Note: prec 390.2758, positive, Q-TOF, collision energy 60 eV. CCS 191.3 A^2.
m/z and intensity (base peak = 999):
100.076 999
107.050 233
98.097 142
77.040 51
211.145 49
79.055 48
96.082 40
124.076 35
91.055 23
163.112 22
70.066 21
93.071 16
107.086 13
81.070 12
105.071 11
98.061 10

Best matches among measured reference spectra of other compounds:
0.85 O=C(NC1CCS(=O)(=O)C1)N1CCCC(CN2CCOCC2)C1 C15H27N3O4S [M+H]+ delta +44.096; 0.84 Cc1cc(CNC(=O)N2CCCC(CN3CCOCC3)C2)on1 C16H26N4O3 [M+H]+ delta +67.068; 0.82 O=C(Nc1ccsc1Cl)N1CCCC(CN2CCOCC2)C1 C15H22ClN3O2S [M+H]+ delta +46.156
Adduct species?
[M+H]+
Formula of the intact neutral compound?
C22H35N3O3
Precursor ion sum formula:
C22H36N3O3+
Identify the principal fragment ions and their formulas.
211.145 C11H19N2O2+, 107.050 C7H7O+, 100.076 C5H10NO+, 98.097 C6H12N+, 77.040 C6H5+
SMILES:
CC(C)COc1cccc(CNC(=O)N2CCCC(CN3CCOCC3)C2)c1
